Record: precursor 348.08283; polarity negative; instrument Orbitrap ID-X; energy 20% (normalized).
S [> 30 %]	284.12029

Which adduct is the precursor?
[M-H]-
What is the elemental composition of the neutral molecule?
C16H16FN3O3S
Composition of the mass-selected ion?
C16H15FN3O3S-
Main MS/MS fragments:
284.12029 C16H15FN3O-
Neutral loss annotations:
O2S (sulfur dioxide) to 284.12029
Connectivity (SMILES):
c1c(F)cccc1C(=O)Nc1cc2c(cc1C)N(C)S(=O)(=O)N2C
